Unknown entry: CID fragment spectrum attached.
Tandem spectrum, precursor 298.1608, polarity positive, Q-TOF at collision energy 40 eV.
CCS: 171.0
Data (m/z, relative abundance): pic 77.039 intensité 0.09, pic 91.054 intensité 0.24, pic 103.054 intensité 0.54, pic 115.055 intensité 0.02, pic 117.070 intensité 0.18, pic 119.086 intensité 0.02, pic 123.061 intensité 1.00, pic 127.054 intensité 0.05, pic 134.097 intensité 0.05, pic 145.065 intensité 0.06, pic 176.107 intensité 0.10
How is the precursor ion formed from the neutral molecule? [M+H-NH3]+
Exact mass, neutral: 314.1794
Formula, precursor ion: C19H21FNO+
Annotate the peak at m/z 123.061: C8H8F+
What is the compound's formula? C19H23FN2O
Double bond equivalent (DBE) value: 9
Substructures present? amide; primary amine; benzene ring; aryl fluoride
Proposed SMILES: c1ccc(C(N)CCC(=O)N(C)C(C)c2ccc(F)cc2)cc1
